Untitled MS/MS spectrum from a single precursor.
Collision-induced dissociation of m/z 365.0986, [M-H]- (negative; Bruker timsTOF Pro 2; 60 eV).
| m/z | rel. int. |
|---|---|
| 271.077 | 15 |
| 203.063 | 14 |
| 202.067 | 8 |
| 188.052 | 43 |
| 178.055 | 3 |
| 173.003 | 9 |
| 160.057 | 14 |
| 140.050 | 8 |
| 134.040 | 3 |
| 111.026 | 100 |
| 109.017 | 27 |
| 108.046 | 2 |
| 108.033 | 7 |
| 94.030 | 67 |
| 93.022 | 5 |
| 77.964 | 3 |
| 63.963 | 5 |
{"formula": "C17H19FN2O4S", "name": "2-(4-fluorophenoxy)-N-(4-methyloxan-4-yl)pyridine-3-sulfonamide", "smiles": "c1cc(F)ccc1Oc1ncccc1S(=O)(=O)NC1(C)CCOCC1"}
